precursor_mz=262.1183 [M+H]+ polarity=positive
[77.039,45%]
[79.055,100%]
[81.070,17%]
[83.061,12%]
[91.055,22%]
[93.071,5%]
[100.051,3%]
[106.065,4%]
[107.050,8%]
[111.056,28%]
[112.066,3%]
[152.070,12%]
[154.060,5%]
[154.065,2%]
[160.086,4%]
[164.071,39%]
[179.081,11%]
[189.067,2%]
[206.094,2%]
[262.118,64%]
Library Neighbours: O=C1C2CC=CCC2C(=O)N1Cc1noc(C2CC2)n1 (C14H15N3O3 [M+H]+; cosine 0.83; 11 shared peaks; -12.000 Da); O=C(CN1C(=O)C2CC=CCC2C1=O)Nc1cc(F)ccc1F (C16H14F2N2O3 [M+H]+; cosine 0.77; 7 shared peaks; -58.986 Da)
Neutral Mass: 261.1113
Formula: C13H15N3O3
Fragments: 164.071 C9H10NO2+, 111.056 C5H7N2O+, 91.055 C7H7+, 79.055 C6H7+, 77.039 C6H5+
Smiles: CCc1nc(CN2C(=O)C3CC=CCC3C2=O)no1
Instrument: Bruker timsTOF Pro 2
Collision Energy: stepped 20/40/60 eV
Ccs: 157.1
